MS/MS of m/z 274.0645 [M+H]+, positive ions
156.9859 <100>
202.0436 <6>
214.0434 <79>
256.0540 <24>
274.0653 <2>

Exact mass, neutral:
273.0568
Empirical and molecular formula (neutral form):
C12H13ClFNO3
What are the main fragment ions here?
256.0540 C12H12ClFNO2+; 214.0434 C10H10ClFNO+; 202.0436 C9H10ClFNO+; 156.9859 C7H3ClFO+
Note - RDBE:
6
Report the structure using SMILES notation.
CCN(CCC(=O)O)C(=O)c1cc(Cl)ccc1F
So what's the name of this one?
3-[1-(5-chloro-2-fluorophenyl)-N-ethylformamido]propanoic acid
Instrument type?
Bruker timsTOF Pro 2
Energy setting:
20 eV
Collision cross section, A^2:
154.9
